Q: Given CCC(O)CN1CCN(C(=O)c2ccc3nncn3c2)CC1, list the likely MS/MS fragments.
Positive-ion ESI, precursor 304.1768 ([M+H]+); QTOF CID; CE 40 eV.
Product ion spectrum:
LARGE: 146.035 [C7H4N3O+]
MEDIUM: 119.024	148.051 [C7H6N3O+]	189.078 [C9H9N4O+]	215.093 [C11H11N4O+]	243.125 [C13H15N4O+]
SMALL: 91.030 [C5H3N2+]	96.056	97.077 [C5H9N2+]	98.097 [C6H12N+]	118.040 [C6H4N3+]	120.056 [C6H6N3+]	172.051 [C9H6N3O+]	244.121 [C12H14N5O+]
